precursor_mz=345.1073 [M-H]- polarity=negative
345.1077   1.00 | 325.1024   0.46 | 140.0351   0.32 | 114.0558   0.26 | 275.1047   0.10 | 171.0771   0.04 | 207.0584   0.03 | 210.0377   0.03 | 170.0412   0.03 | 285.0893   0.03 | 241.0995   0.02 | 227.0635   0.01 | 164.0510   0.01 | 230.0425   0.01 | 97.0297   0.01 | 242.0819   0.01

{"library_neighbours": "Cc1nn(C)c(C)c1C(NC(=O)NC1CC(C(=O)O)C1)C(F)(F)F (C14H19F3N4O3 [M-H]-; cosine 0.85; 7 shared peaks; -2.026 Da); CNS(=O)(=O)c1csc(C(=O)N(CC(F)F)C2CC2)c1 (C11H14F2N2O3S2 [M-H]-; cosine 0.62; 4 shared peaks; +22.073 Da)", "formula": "C15H17F3N2O4", "fragments": "325.1024 C15H15F2N2O4-; 275.1047 C14H15N2O4-; 207.0584 C7H9F2N2O3-; 171.0771 C7H11N2O3-; 140.0351 C6H6NO3-; 114.0558 C5H8NO2-", "smiles": "COc1ccc(C(NC(=O)NC2CC(C(=O)O)C2)C(F)(F)F)cc1", "instrument": "Bruker timsTOF Pro 2", "collision_energy": "20 eV", "ccs": "176.9"}
